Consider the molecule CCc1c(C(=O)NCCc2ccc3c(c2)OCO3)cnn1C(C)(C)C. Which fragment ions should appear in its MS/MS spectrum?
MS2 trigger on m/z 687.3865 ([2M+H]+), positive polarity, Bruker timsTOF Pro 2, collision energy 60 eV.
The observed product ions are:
m/z (Th): 123.056 149.060 179.119 288.134 289.132
Relative: 1.000 0.099 0.060 0.660 0.042
Collision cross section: 251.7
